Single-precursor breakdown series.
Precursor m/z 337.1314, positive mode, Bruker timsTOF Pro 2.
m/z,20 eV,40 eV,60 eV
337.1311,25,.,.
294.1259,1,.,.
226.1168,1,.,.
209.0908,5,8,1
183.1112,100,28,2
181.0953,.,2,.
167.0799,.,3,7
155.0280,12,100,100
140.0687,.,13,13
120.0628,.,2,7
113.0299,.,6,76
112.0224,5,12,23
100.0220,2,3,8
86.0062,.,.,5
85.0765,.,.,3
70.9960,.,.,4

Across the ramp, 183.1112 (C7H14F3N2+) is the base peak at the low end and 155.0280 (C6H7N2OS+) at the high end.
Question: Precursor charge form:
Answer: [M+H]+
Question: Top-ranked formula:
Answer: C13H19F3N4OS
Question: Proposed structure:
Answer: FC(F)(F)C(C)N1CCN(C(=O)NCc2cnc(C)s2)CC1
